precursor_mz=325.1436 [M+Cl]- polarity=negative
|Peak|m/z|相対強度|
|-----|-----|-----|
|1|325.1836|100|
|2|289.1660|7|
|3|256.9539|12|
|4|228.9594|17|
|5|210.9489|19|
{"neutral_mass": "290.1743", "formula": "C15H22N4O2", "rdbe": "7", "groups": "amide; pyrimidine", "smiles": "c1(NC2COCCC2NC(=O)C2CC2C)ccnc(C)n1", "instrument": "Orbitrap ID-X", "collision_energy": "NCE 20%"}
